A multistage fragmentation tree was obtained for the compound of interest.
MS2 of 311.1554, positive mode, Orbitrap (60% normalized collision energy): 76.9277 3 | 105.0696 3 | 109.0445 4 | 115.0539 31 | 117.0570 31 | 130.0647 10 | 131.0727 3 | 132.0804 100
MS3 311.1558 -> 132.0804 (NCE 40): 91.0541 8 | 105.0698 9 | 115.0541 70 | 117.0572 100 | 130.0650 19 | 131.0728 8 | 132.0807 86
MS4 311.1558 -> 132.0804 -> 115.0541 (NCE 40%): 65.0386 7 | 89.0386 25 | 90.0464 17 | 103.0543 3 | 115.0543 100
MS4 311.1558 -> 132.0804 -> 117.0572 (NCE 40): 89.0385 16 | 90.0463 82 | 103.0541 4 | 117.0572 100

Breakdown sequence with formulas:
C19H20FN2O+ -(C10H10FNO)-> C9H10N+ -(H3N)-> C9H7+
C19H20FN2O+ -(C10H10FNO)-> C9H10N+ -(CH3)-> C8H7N+
{"adduct": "[M+H-H2O]+", "formula": "C19H21FN2O2", "smiles": "CC(Cc1ccccc1F)NC(=O)NC1Cc2ccccc2C1O"}
